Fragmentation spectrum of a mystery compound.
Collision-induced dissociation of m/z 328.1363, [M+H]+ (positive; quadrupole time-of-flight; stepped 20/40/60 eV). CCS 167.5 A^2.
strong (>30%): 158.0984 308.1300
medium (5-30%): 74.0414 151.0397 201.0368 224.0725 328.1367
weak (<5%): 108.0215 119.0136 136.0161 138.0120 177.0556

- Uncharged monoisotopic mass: 327.1282
- Proposed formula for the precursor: C16H20F2NO4+
- Exercise: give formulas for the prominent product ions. 308.1300 C16H19FNO4+, 201.0368 C9H7F2O3+
- Propose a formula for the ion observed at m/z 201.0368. C9H7F2O3+
- Neutral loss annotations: FH (hydrogen fluoride) to 308.1300
- Provide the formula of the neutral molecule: C16H19F2NO4
- DBE: 7
- Functional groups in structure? amide, methoxy, benzene ring, morpholine
- 2D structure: COc1cccc(C(=O)N2CCOC3(CCC3)C2)c1OC(F)F
